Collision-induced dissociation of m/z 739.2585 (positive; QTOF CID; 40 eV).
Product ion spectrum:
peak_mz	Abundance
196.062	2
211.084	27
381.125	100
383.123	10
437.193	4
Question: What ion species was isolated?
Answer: [2M+Na]+
Question: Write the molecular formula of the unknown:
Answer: C19H22N2O3S
Question: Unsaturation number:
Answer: 10
Question: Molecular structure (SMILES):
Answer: CCc1ccc(S(=O)(=O)N2CCCc3cccc(NC(C)=O)c32)cc1
